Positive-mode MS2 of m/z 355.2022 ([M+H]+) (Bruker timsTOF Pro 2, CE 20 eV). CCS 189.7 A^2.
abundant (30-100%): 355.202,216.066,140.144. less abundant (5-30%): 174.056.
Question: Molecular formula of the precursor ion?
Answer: C21H27N2O3+
Question: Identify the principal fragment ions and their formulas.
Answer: 216.066 C12H10NO3+; 174.056 C10H8NO2+; 140.144 C9H18N+
Question: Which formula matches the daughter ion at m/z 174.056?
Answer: C10H8NO2+
Question: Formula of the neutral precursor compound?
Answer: C21H26N2O3
Question: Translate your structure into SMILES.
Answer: Cc1ccc2c(c1)C(=O)N(CCC(=O)N1CCCC3CCCCC31)C2=O
